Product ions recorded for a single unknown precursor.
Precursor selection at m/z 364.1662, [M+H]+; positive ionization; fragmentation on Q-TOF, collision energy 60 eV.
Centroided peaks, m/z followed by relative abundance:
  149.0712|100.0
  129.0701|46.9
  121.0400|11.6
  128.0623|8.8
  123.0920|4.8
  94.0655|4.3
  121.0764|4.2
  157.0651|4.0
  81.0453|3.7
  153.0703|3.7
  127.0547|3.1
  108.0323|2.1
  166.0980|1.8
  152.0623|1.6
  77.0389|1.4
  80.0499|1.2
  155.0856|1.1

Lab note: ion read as [M+H]+, so M = 364.1662 - 1.0073 = 363.1589 Da.
Exam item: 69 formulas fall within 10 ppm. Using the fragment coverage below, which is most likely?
C14H21N9OS -0.1 ppm, 100%
C18H22FN3O4 -1.4 ppm, 100%
C21H21N3O3 +1.7 ppm, 100%
C16H22ClN7O +4.1 ppm, 100%
C15H22N7O2P +4.6 ppm, 100%
Tie-break: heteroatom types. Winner C21H21N3O3 (+1.7 ppm, RDBE 13); runner-up C14H21N9OS needs more element kinds.
So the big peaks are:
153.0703 C12H9+, loss of C9H13N3O3
149.0712 C8H9N2O+, loss of C13H13NO2
129.0701 C10H9+, loss of C11H13N3O3
128.0623 C10H8+, loss of C11H14N3O3
127.0547 C10H7+, loss of C11H15N3O3
123.0920 C7H11N2+, loss of C14H11NO3
121.0764 C7H9N2+, loss of C14H13NO3
121.0400 C6H5N2O+, loss of C15H17NO2
81.0453 C4H5N2+, loss of C17H17NO3
Suggested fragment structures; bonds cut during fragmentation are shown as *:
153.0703 *CC(*)c1ccc2ccccc2c1
149.0712 *C(=O)c1cnn2c1CCCC2
129.0701 *c1ccc2ccccc2c1
128.0623 *c1ccc2ccccc2c1
The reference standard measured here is (3S)-3-(naphthalen-2-yl)-3-({4H,5H,6H,7H-pyrazolo[1,5-a]pyridin-3-yl}formamido)propanoic acid, C21H21N3O3, C(=O)(O)CC(NC(=O)c1cnn2c1CCCC2)c1ccc2ccccc2c1.
